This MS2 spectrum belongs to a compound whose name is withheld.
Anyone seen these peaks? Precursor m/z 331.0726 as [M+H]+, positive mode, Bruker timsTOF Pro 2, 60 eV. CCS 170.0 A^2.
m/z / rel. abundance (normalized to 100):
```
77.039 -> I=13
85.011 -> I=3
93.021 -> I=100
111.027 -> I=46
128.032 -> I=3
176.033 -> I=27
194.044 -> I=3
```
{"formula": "C14H13F3N2O2S", "name": "N-[2-(thiophen-2-yl)ethyl]-6-(2,2,2-trifluoroethoxy)pyridine-2-carboxamide", "smiles": "O=C(NCCc1cccs1)c1cccc(OCC(F)(F)F)n1"}
